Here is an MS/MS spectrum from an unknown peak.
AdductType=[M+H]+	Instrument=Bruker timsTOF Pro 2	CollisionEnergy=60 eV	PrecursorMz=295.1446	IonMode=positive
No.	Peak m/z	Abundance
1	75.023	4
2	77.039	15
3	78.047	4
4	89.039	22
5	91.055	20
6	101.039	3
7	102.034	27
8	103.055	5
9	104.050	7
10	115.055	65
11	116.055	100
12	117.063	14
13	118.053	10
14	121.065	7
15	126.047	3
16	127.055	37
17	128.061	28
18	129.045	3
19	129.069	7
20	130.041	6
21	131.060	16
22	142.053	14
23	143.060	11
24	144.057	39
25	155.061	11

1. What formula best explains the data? C18H18N2O2
2. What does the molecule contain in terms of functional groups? alcohol; methoxy; aniline nitrogen; nitrile; benzene ring; pyrrolidine
3. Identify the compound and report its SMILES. COc1cccc(C2CC(O)CN2c2ccc(C#N)cc2)c1
